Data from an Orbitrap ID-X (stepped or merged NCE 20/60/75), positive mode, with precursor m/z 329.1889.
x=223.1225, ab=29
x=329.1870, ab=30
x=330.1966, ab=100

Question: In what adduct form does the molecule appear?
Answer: [M]+
Question: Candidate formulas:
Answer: C22H23N3 (+0.8 ppm), C9H22F3N9O (-1.5 ppm), C12H21F2N9 (+2.0 ppm), C14H27N5O2S (+2.7 ppm); 12 CHNOPSFCl formulas within 5 ppm
Question: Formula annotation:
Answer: C22H23N3
Question: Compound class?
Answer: Benzenoids / Benzene and substituted derivatives
Question: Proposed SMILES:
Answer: CC1=CC(=C(c2ccc(N)c(C)c2)c2ccc(N)c(C)c2)C=CC1=N
Question: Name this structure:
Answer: new fuchsin free base
